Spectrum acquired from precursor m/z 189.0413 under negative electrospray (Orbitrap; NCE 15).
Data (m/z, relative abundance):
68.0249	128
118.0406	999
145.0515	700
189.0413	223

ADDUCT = [M-H]-
FORMULA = C8H6N4O2
NEUTRAL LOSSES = CO2 (carbon dioxide) to 145.0515
GROUPS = carboxylic acid, pyridine
SMILES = O=C(O)c1ccnc(-n2cncn2)c1
